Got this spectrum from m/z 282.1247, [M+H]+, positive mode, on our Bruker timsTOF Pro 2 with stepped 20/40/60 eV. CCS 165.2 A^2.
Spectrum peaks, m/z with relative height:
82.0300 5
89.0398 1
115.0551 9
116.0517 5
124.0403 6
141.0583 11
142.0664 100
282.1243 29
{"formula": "C16H15N3O2", "smiles": "N(Cc1cccc2cccnc12)C(=O)c1c(C)noc1C"}
